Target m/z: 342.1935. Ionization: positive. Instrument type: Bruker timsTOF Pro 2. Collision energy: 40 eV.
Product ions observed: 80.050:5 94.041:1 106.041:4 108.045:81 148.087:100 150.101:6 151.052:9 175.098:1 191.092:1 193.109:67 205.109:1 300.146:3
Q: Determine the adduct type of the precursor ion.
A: [M+H]+
Q: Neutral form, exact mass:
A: 341.1852
Q: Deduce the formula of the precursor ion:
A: C18H24N5O2+
Q: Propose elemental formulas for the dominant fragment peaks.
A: 193.109 C9H13N4O+; 151.052 C7H7N2O2+; 150.101 C8H12N3+; 148.087 C8H10N3+; 108.045 C6H6NO+; 106.041 C5H4N3+; 80.050 C5H6N+
Q: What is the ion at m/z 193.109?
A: C9H13N4O+
Q: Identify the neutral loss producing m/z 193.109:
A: C9H11NO
Q: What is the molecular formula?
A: C18H23N5O2
Q: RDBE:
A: 10
Q: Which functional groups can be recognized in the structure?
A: amide; aniline nitrogen; pyridine; pyrrolidine; pyrimidine
Q: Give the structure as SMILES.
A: CCCOc1ccc(CNC(=O)c2ccnc(N3CCCC3)n2)cn1
